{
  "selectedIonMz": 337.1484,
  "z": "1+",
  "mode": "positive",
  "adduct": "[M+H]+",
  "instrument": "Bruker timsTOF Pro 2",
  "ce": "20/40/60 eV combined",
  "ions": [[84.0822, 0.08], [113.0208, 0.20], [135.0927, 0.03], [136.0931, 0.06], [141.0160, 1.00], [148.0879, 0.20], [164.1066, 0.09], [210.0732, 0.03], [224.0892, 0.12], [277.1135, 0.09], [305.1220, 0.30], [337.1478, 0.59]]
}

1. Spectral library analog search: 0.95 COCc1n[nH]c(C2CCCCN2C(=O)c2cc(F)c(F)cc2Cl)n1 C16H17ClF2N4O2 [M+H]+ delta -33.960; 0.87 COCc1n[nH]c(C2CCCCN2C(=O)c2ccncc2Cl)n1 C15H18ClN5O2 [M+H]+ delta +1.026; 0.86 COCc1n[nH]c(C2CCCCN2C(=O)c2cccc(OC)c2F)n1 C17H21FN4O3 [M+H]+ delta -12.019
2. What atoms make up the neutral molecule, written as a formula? C16H18F2N4O2
3. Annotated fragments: 305.1220 C15H15F2N4O+; 224.0892 C12H12F2NO+; 141.0160 C7H3F2O+; 113.0208 C6H3F2+; 84.0822 C5H10N+
4. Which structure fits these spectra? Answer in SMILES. c1(F)ccc(F)cc1C(=O)N1CCCCC1c1nc(COC)n[nH]1
